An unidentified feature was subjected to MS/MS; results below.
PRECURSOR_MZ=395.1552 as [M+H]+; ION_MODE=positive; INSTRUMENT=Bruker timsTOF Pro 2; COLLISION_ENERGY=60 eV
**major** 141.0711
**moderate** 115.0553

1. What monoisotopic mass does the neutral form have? 394.1463
2. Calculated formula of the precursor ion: C21H23N4O2S+
3. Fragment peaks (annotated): 141.0711 C11H9+
4. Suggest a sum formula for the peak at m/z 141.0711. C11H9+
5. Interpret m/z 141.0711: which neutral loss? C10H14N4O2S
6. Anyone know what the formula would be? C21H22N4O2S
7. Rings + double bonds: 13
8. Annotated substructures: urea, benzene ring, piperidine, thiazole
9. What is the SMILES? NC(=O)N1CCC(C(=O)N=c2sccn2Cc2cccc3ccccc23)CC1
10. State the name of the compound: N4-{3-[(naphthalen-1-yl)methyl]-2,3-dihydro-1,3-thiazol-2-ylidene}piperidine-1,4-dicarboxamide
